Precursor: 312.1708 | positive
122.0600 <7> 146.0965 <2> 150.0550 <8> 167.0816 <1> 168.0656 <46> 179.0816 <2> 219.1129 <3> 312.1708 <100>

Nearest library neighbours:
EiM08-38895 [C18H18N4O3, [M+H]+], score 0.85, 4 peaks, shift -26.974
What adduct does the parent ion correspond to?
[M+H]+
Exact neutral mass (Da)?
311.1634
Formulas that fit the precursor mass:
C10H23ClFN7O (-0.5 ppm), C18H21N3O2 (+0.5 ppm), C12H27Cl2N5 (-2.7 ppm), C15H22FN3O3 (-3.2 ppm), C13H22ClN7 (+3.2 ppm); 13 CHNOPSFCl formulas within 5 ppm
Give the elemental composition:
C18H21N3O2
State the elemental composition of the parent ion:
C18H22N3O2+
Elucidated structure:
CCOc1cccnc1C(=O)N1CCC(Cc2ccncc2)C1
Which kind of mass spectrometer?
Orbitrap ID-X
Collision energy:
20% (normalized)
